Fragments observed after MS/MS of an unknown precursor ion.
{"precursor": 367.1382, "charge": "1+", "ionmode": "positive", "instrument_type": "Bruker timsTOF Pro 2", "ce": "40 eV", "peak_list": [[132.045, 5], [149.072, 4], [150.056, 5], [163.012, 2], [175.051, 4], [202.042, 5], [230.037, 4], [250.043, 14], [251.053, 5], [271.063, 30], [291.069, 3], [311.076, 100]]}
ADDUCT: [M+H]+
FORMULA: C17H17F3N4O2
NAME: 1-tert-butyl-N-(2-methyl-1,3-benzoxazol-5-yl)-5-(trifluoromethyl)-1H-pyrazole-4-carboxamide
SMILES: Cc1nc2cc(NC(=O)c3cnn(C(C)(C)C)c3C(F)(F)F)ccc2o1
